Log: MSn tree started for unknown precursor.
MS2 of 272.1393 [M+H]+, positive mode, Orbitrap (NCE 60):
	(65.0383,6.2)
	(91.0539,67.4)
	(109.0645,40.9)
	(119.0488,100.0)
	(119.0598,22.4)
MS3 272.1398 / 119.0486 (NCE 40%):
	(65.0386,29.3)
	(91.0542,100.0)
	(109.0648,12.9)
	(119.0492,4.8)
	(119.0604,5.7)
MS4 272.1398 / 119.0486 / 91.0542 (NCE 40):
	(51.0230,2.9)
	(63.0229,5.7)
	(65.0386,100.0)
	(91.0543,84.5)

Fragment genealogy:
C15H18N3O2+, minus C7H11N3O gives C8H7O+, minus CO gives C7H7+
- Empirical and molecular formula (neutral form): C15H17N3O2
- Tentative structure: Cc1ccc(C(=O)N2CCC(c3cc(O)[nH]n3)C2)cc1
